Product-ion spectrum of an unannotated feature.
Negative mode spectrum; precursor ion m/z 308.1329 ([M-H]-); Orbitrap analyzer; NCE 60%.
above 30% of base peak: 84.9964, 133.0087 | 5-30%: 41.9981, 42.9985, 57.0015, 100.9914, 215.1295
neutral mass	309.1401
precursor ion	C14H16F2N5O-
fragments	84.9964 C3FNO-
formula	C14H17F2N5O
rdbe	8
groups	pyridine; pyrrolidine
smiles	Cc1cc(CNc2nnc(C(F)F)o2)cc(N2CCCC2)n1
